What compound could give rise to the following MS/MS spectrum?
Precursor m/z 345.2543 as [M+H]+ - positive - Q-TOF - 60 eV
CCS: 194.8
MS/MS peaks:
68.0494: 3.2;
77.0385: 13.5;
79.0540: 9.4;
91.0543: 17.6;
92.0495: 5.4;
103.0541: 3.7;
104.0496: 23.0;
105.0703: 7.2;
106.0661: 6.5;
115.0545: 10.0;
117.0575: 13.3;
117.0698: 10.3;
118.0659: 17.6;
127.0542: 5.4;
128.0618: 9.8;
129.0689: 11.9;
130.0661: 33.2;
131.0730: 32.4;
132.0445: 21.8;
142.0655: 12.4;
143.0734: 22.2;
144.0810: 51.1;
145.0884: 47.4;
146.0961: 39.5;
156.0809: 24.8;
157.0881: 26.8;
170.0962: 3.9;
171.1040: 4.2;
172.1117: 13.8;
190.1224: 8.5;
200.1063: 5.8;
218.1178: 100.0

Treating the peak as [M+H]+ leaves a neutral of 345.2543 - 1.0073 = 344.2470 Da.
10 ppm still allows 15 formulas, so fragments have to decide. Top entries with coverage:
C21H32N2O2 +1.9 ppm, 100%
C14H29FN8O +6.4 ppm, 61%
C16H30F2N6 -8.7 ppm, 37%
C17H28N8 +9.7 ppm, 80%
Anyone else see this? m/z 218.1178 fits C13H16NO2+ from C21H32N2O2 but nothing from C17H28N8.
Scoring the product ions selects C21H32N2O2 (mass error +1.9 ppm, RDBE 7).
Annotated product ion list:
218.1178 C13H16NO2+, loss of C8H17N
157.0881 C11H11N+, loss of C10H22NO2
156.0809 C11H10N+, loss of C10H23NO2
146.0961 C10H12N+, loss of C11H21NO2
145.0884 C10H11N+, loss of C11H22NO2
144.0810 C10H10N+, loss of C11H23NO2
131.0730 C9H9N+, loss of C12H24NO2
130.0661 C9H8N+, loss of C12H25NO2
104.0496 C7H6N+, loss of C14H27NO2
These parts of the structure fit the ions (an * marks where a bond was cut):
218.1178 *C(=O)c1ccc(N2CCC(C(C)O)C2)cc1
146.0961 *c1ccc(N2CCC(*)C2)cc1
145.0884 *c1ccc(N2CCC(*)C2)cc1
144.0810 *c1ccc(N2CCC(*)C2)cc1
Pretty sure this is CC(C)CCN(C(=O)c1ccc(N2CCC(C(C)O)C2)cc1)C1CC1 - formula checks out as C21H32N2O2.
